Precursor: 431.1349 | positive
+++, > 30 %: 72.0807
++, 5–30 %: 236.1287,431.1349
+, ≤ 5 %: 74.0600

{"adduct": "[M+H]+", "neutral_mass": "430.1271", "candidate_formulas": "C23H26O4S2 (+0.9 ppm), C20H22ClF3N2O3 (+1.2 ppm), C17H23ClN4O7 (+4.9 ppm); 121 CHNOPSFCl formulas within 5 ppm", "formula": "C20H22ClF3N2O3", "fragments": "236.1287 C13H18NO3+; 74.0600 C3H8NO+; 72.0807 C4H10N+", "smiles": "CCOc1cccc(OCCN(C)C)c1C(=O)Nc1ccc(Cl)c(C(F)(F)F)c1", "instrument": "Orbitrap ID-X", "collision_energy": "NCE 20"}
